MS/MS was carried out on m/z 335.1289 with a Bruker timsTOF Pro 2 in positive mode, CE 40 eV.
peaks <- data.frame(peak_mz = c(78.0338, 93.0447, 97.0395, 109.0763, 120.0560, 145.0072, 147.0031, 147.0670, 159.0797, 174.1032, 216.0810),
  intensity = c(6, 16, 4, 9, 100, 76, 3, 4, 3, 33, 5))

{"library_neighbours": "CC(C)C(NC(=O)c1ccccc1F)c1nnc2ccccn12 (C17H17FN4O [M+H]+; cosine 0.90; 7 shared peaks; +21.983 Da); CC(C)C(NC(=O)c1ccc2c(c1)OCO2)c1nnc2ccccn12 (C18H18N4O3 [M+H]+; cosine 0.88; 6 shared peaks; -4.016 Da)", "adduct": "[M+H]+", "formula": "C14H18N6O2S", "precursor_ion": "C14H19N6O2S+", "fragments": "216.0810 C8H14N3O2S+, 174.1032 C10H12N3+, 147.0670 C7H7N4+, 145.0072 C4H5N2O2S+, 120.0560 C6H6N3+", "smiles": "CC(C)C(NS(=O)(=O)c1cnn(C)c1)c1nnc2ccccn12", "name": "1-methyl-N-(2-methyl-1-{[1,2,4]triazolo[4,3-a]pyridin-3-yl}propyl)-1H-pyrazole-4-sulfonamide"}
